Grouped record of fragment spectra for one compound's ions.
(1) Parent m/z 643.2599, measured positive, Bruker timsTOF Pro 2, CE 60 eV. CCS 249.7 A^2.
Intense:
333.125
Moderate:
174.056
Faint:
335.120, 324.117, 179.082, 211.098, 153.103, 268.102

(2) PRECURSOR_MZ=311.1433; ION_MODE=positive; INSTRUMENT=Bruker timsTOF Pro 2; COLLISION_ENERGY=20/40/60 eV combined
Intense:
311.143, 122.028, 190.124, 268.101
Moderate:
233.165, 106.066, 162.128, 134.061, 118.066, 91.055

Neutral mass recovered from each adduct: 310.1353 from 643.2599 as [2M+Na]+; 310.1360 from 311.1433 as [M+H]+.
{"formula": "C15H22N2O3S", "fragments": "from the [M+H]+ precursor, 268.101 C13H18NO3S+, 233.165 C14H21N2O+, 190.124 C12H16NO+, 122.028 C3H8NO2S+, 106.066 C7H8N+", "smiles": "CN(CC(=O)N1CCCCCc2ccccc21)S(C)(=O)=O"}
